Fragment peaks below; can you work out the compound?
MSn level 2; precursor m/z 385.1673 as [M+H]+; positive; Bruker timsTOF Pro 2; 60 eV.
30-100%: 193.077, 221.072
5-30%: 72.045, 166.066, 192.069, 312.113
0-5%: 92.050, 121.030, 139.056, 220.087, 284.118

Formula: C23H20N4O2
Groups: amide; benzene ring; imidazole
Smiles: CN(C)C(=O)c1ccc(NC(=O)c2ccc(-n3cnc4ccccc43)cc2)cc1
Name: 4-(1H-1,3-benzodiazol-1-yl)-N-[4-(dimethylcarbamoyl)phenyl]benzamide
